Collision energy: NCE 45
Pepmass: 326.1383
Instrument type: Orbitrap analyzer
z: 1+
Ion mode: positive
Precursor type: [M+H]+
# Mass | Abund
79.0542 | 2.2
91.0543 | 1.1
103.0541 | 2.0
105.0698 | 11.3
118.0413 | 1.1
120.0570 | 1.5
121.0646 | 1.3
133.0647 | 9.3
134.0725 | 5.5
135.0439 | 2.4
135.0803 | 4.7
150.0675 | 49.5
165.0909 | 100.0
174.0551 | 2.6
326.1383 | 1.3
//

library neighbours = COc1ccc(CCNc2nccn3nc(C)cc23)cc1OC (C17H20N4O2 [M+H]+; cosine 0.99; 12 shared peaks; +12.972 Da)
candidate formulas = C19H19NO4 (-1.2 ppm), C13H28NO2PS2 (+3.4 ppm), C10H18F3N7S (+4.2 ppm); 24 CHNOPSFCl formulas within 5 ppm
formula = C19H19NO4
smiles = c1ccc2c(NCCc3ccc(OC)c(OC)c3)cc(=O)oc2c1
